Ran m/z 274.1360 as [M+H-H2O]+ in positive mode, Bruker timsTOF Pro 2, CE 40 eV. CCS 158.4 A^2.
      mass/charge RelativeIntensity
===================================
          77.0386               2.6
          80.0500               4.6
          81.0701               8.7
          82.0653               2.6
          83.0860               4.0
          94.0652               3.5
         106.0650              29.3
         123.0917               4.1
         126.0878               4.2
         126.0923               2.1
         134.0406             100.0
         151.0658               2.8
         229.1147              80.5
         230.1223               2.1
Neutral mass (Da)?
291.1383
Candidate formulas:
C7H20ClF2N7O (+2.4 ppm), C15H18FN3O2 (+3.4 ppm), C15H21N3OS (-4.3 ppm), C10H19ClFN7 (+6.3 ppm); 21 CHNOPSFCl formulas within 10 ppm
Candidate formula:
C15H18FN3O2
Key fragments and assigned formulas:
229.1147 C14H14FN2+; 134.0406 C8H5FN+; 123.0917 C7H11N2+; 106.0650 C7H8N+; 94.0652 C6H8N+; 83.0860 C6H11+; 81.0701 C6H9+; 80.0500 C5H6N+
Class-specific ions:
77.0386 = phenyl
Molecule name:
2-{1-[(2-cyano-5-fluorophenyl)methyl]-3-hydroxypiperidin-3-yl}acetamide
Please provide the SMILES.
N#Cc1ccc(F)cc1CN1CCCC(O)(CC(N)=O)C1
